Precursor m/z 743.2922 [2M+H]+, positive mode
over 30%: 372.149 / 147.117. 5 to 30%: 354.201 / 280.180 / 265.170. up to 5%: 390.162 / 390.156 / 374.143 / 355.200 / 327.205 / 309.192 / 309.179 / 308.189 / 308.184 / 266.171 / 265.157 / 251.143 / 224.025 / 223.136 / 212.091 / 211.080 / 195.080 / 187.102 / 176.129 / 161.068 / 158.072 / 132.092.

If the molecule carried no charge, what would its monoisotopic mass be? 371.1416. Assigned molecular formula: C18H21N5O2S. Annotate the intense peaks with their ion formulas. 147.117 C11H15+. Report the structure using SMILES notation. c1(C)c(C)c(C)c(S(=O)(=O)Nc2cccc(-c3nnn[nH]3)c2)c(C)c1C. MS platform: Bruker timsTOF Pro 2. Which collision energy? 40 eV. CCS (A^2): 259.0.
